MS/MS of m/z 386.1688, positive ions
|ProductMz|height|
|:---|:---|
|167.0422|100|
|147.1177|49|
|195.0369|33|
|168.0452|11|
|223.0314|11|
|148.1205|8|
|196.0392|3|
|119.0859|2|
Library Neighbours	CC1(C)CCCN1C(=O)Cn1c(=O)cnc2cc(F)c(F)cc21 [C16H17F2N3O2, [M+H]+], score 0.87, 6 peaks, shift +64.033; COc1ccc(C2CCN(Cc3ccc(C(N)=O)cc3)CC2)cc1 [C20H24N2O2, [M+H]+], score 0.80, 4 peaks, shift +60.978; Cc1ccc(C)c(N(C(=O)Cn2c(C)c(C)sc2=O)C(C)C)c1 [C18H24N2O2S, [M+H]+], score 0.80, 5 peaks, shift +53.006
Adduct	[M+H]+
Neutral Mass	385.1602
Formula	C21H21F2N3O2
Fragments	223.0314 C10H5F2N2O2+, 195.0369 C9H5F2N2O+, 167.0422 C8H5F2N2+
Smiles	Fc1cc2ncc(=O)n(CC(=O)NCCc3c(C)cc(C)cc3C)c2cc1F
Instrument	Bruker timsTOF Pro 2
Collision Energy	40 eV
Ccs	180.8
